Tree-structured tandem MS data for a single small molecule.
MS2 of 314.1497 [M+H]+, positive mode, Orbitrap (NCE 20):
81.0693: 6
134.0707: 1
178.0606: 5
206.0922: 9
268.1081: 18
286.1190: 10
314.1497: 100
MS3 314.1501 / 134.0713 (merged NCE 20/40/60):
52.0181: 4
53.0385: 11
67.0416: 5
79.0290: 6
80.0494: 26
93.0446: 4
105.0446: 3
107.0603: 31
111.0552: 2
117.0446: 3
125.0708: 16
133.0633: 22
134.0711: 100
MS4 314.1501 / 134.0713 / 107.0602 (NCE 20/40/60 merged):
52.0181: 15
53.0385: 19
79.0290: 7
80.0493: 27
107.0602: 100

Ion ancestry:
C17H20N3O3+, minus C10H12O3 gives C7H8N3+, minus CHN gives C6H7N2+
FORMULA	C17H19N3O3
SMILES	C1C=CCCC1C(=O)Nc1ccn2ncc(C(=O)OCC)c2c1
